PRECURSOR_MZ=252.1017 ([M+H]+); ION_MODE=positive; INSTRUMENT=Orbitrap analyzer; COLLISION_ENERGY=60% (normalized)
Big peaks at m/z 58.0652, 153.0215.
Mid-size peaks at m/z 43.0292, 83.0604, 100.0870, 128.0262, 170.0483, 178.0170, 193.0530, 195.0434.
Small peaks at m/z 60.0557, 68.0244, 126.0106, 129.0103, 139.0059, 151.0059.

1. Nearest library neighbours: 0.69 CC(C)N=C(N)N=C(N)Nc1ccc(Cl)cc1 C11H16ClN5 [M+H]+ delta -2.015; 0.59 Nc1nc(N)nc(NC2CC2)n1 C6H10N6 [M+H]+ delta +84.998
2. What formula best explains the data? C11H14ClN5
3. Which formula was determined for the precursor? C11H15ClN5+
4. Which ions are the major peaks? 178.0170 C8H5ClN3+, 153.0215 C7H6ClN2+, 58.0652 C3H8N+
5. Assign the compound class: Aminotriazines
6. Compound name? Cycloguanil
7. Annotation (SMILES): CC1(C)N=C(N)N=C(N)N1c1ccc(Cl)cc1
